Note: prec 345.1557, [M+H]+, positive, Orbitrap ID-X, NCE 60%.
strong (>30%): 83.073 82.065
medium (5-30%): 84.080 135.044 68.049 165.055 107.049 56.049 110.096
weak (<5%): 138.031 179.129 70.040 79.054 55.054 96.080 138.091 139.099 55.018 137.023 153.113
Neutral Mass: 344.1485
Candidate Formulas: C17H20N4O4 (-0.1 ppm), C14H24ClF3N2O2 (+1.7 ppm), C13H24F3N2O3P (+2.2 ppm), C14H21FN4O5 (-3.4 ppm), C12H20F4N4O3 (+3.7 ppm); 32 CHNOPSFCl formulas within 5 ppm
Formula: C17H20N4O4
Diagnostic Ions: 84.080 = tetrahydropyridinium (piperidine type)
Smiles: n1ccnn1C1CCN(C(=O)C(C)Oc2ccc3c(c2)OCO3)CC1
